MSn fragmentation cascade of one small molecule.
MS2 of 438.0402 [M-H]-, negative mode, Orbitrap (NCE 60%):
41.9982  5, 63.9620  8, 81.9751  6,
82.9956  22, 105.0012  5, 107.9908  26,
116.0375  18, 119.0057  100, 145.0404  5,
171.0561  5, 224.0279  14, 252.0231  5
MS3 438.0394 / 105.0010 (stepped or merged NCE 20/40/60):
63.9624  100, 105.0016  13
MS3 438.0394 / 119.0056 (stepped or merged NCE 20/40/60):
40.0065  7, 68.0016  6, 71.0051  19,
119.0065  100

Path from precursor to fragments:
C18H14F2N3O4S2-, minus C15H9F2N3O2S gives C3H5O2S-
C18H14F2N3O4S2-, minus C15H13NO3S2 gives C3HF2N2O-
Formula: C18H15F2N3O4S2
Smiles: CC1CC(NC(=O)c2ccc(-c3noc(C(F)F)n3)cc2)c2ccsc2S1(=O)=O
